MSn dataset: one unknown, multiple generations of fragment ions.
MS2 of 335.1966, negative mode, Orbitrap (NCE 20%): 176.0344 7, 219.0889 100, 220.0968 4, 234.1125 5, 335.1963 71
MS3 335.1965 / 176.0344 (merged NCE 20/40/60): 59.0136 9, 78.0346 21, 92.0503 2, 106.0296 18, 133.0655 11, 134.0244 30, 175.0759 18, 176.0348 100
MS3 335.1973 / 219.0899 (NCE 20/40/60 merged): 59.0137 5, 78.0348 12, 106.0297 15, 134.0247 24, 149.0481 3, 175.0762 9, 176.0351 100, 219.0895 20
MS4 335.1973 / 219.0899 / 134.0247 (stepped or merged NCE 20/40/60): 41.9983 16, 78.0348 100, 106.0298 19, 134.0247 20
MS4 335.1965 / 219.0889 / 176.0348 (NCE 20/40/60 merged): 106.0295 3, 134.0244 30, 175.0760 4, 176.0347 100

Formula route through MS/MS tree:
C18H27N2O4-, minus C9H21NO gives C9H6NO3-
C18H27N2O4-, minus C6H14NO gives C12H13NO3-, minus C3H7 gives C9H6NO3-
PRECURSOR_TYPE: [M-H]-
Which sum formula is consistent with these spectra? C18H28N2O4
What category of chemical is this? Carbonyl compounds
Candidate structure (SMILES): CCCC(=O)Nc1ccc(OCC(O)CNC(C)C)c(C(C)=O)c1
Record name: acebutolol
